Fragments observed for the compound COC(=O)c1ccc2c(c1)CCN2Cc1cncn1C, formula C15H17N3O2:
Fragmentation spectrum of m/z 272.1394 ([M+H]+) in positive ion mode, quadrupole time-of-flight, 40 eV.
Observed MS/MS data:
msms <- data.frame(mz = c(81.0455, 83.0614, 95.0613, 96.0690, 130.0659, 158.0605, 174.0556, 190.0870),
  rel_int = c(4, 22, 73, 54, 47, 8, 7, 100),
  assignment = c("C4H5N2+", "C4H7N2+", "C5H7N2+", "C5H8N2+", "C9H8N+", "C10H8NO+", "C10H8NO2+", "C11H12NO2+"))
Ion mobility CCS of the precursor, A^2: 171.7
